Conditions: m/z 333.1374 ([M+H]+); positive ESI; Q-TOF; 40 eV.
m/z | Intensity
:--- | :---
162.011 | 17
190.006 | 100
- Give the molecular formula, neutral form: C18H21ClN2O2
- Assign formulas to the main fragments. 190.006 C10H5ClNO+; 162.011 C9H5ClN+
- Canonical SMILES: CC(C)COC1CCN(C(=O)c2cc(Cl)cc3cccnc23)C1
